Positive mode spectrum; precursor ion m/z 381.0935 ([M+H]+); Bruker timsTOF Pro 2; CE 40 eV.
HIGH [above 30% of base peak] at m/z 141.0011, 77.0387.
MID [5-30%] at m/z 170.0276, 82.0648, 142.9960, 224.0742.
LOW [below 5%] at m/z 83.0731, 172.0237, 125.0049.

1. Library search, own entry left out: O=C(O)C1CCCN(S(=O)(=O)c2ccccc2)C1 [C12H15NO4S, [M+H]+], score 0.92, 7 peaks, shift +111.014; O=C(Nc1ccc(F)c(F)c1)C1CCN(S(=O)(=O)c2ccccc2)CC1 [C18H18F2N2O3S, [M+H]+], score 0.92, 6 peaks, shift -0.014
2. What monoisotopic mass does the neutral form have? 380.0864
3. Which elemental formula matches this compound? C17H20N2O4S2
4. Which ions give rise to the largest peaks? 170.0276 C7H8NO2S+, 141.0011 C6H5O2S+, 77.0387 C6H5+
5. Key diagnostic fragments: 77.0387 = phenyl
6. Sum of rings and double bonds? 9
7. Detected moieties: sulfonamide, benzene ring, piperidine
8. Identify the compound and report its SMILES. c1cccc(S(=O)(=O)N2CCC(NS(=O)(=O)c3ccccc3)CC2)c1
